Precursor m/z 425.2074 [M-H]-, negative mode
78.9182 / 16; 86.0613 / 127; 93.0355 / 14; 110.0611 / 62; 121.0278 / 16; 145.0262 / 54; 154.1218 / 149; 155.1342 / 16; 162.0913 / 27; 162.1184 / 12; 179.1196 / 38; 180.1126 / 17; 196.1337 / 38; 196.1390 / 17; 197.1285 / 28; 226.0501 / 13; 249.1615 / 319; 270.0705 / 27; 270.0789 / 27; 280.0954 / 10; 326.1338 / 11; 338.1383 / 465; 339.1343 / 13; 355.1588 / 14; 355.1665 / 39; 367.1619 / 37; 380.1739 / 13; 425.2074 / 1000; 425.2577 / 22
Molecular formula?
C22H29F3N2O3
Deduced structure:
CC(C)C(=O)N1CCC(C(=O)NC2(c3cccc(C(F)(F)F)c3)CCOCC2)CC1
Substance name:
1-(2-methylpropanoyl)-N-{4-[3-(trifluoromethyl)phenyl]oxan-4-yl}piperidine-4-carboxamide
Which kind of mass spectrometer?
Bruker timsTOF Pro 2
Which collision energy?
40 eV
CCS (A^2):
202.8
